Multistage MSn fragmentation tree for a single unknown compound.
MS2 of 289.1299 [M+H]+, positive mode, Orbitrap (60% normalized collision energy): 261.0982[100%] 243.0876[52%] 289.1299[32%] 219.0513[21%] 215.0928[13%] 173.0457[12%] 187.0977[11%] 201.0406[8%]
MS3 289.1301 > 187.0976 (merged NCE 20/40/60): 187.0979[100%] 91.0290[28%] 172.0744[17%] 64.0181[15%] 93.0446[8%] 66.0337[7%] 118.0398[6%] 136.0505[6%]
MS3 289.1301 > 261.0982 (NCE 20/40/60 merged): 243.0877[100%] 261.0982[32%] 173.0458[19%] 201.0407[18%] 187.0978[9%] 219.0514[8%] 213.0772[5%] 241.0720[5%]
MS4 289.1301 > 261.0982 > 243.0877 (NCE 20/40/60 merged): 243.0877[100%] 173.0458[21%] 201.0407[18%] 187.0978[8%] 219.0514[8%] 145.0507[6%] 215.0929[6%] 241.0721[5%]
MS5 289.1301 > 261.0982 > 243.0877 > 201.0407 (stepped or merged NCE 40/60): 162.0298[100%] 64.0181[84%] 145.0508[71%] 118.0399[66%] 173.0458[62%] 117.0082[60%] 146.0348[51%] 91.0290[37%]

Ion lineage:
C14H17N4O3+ -(C4H6O3)-> C10H11N4+
C14H17N4O3+ -(C2H4)-> C12H13N4O3+ -(H2O)-> C12H11N4O2+ -(C3H6)-> C9H5N4O2+
{"formula": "C14H16N4O3", "class": "Pyridopyrimidines", "name": "piromidic acid", "smiles": "CCn1cc(C(=O)O)c(=O)c2cnc(N3CCCC3)nc21"}
